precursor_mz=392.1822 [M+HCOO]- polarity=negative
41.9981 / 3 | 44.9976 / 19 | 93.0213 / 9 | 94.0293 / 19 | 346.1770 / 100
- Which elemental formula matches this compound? C18H25N3O4
- What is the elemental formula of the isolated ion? C19H26N3O6-
- Annotate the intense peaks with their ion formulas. 346.1770 C18H24N3O4-; 94.0293 C5H4NO-; 93.0213 C5H3NO-; 44.9976 CHO2-
- What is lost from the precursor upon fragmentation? CH2O2 (formic acid from the adduct) to 346.1770
- Proposed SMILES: CCOC(=O)N1CCC(NC(=O)c2ccnc(OCC3CC3)c2)CC1
- Instrument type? Orbitrap ID-X, MSn scans merged into one pseudo-MS2
- Energy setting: NCE 15/20/40/60 merged
